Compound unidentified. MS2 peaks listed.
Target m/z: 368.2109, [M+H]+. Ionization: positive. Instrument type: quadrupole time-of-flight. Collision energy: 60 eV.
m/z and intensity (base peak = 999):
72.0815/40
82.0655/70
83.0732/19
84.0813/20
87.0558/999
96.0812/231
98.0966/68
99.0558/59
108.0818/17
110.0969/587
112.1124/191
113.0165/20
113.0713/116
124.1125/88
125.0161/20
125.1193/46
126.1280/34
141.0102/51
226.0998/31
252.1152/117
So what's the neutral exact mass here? 367.2027
What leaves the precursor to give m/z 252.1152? C5H12N2O
Formula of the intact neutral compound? C19H30ClN3O2
Number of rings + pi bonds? 6
Contained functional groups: tertiary amine, urea, benzene ring, piperidine, aryl chloride
Annotated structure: CC(C)(C)NC(=O)NCCN1CCCC(COc2ccccc2Cl)C1
Identified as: 3-tert-butyl-1-(2-{3-[(2-chlorophenoxy)methyl]piperidin-1-yl}ethyl)urea
